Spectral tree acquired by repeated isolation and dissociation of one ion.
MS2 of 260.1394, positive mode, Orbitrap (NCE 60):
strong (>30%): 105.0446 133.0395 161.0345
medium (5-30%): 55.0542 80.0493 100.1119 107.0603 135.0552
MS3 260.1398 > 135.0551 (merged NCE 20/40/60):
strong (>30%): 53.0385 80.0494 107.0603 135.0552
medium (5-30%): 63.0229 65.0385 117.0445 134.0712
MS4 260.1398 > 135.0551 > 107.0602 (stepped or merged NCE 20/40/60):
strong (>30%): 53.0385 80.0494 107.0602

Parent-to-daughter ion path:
C14H18N3O2+ -(C7H11NO)-> C7H7N2O+ -(CO)-> C6H7N2+
Q: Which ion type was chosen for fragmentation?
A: [M+H]+
Q: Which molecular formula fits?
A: C14H17N3O2
Q: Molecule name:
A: 4-(azepane-1-carbonyl)-1H,2H,3H-pyrrolo[2,3-b]pyridin-2-one
Q: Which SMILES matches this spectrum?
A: O=C1Cc2c(C(=O)N3CCCCCC3)ccnc2N1
